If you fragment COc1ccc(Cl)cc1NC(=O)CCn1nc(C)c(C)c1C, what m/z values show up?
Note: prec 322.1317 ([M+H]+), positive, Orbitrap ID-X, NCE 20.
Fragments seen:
      m/z      Int.       ion
 165.1023      1.00 C9H13N2O+
 111.0916      0.30  C6H11N2+
 212.0474      0.25 C10H11ClNO2+
 322.1316      0.21 C16H21ClN3O2+
  55.0179      0.04    C3H3O+
